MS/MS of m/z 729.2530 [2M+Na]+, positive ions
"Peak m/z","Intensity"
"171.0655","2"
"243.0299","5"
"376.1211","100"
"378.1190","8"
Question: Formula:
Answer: C18H19N5OS
Question: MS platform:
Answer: Bruker timsTOF Pro 2
Question: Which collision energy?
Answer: 60 eV
Question: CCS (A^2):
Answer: 254.1
